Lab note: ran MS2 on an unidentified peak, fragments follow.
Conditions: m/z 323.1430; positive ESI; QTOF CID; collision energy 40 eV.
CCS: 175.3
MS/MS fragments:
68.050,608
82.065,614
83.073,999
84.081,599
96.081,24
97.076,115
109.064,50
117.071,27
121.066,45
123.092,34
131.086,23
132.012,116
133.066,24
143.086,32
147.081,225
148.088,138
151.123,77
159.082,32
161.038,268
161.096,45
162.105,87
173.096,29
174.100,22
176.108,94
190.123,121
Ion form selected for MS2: [M+H]+. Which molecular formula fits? C16H22N2O3S. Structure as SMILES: COc1ccc(C2CCN(S(=O)(=O)CCCC#N)CC2)cc1. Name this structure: 4-{[4-(4-methoxyphenyl)piperidin-1-yl]sulfonyl}butanenitrile.
